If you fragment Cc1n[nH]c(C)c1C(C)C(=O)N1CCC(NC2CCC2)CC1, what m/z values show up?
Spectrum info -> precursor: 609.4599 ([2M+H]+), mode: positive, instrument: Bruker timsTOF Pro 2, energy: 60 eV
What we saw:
123.0920:47[C7H11N2+] 151.0851:45[C8H11N2O+] 155.1563:57 222.1584:100[C12H20N3O+] 251.1872:64[C13H23N4O+]
